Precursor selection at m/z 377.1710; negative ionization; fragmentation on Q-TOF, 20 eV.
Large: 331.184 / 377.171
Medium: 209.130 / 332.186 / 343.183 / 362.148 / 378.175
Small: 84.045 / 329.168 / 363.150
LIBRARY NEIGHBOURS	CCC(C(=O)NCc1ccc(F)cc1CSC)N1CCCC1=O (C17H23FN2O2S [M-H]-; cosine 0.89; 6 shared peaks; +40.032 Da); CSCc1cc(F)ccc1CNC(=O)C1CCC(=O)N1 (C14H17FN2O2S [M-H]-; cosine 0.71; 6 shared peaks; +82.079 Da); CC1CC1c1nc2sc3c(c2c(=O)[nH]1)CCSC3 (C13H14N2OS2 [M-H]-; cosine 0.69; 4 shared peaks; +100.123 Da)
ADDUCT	[M-H]-
CANDIDATE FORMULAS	C13H27N6O5P (+0.6 ppm), C20H27FN2O2S (+1.5 ppm), C20H30N2OS2 (-4.4 ppm), C25H27FS (-9.2 ppm); 83 CHNOPSFCl formulas within 10 ppm
FORMULA	C20H27FN2O2S
SMILES	CSCc1cc(F)ccc1CNC(=O)C1CCCCC1N1CCCC1=O
